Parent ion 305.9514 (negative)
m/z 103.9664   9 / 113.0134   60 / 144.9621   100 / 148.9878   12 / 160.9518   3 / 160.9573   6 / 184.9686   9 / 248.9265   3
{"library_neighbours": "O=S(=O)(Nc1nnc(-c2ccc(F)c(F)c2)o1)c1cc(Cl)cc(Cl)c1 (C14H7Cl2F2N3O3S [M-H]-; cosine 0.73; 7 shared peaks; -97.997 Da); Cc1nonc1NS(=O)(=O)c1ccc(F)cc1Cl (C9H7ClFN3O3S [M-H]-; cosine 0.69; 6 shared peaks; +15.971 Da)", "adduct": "[M-H]-", "candidate_formulas": "C9H7Cl2N3O3S (+0.5 ppm), C12H3Cl2F4N (+2.6 ppm), C9H3F2NO7S (-3.8 ppm), C7H2F5NO5S (+4.2 ppm), C9HClF3N3O4 (-6.8 ppm); 40 CHNOPSFCl formulas within 10 ppm", "formula": "C9H7Cl2N3O3S", "smiles": "c1(Cl)cc(Cl)cc(S(=O)(=O)Nc2nonc2C)c1", "name": "3,5-dichloro-N-(4-methyl-1,2,5-oxadiazol-3-yl)benzene-1-sulfonamide", "instrument": "Bruker timsTOF Pro 2", "collision_energy": "60 eV", "ccs": "169.2"}
